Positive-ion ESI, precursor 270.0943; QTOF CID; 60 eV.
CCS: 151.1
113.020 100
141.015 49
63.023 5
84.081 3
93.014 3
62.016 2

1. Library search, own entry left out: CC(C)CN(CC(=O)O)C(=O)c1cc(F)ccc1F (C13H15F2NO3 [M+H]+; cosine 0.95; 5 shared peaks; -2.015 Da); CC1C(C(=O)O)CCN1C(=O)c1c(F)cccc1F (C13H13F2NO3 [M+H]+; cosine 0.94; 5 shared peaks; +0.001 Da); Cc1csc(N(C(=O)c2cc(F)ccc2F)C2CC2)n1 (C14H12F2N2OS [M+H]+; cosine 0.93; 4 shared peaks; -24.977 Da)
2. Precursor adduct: [M+H]+
3. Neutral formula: C13H13F2NO3
4. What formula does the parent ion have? C13H14F2NO3+
5. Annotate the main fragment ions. 141.015 C7H3F2O+; 113.020 C6H3F2+; 84.081 C5H10N+; 63.023 C5H3+
6. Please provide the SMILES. CC1(C(=O)O)CCCN1C(=O)c1ccc(F)cc1F
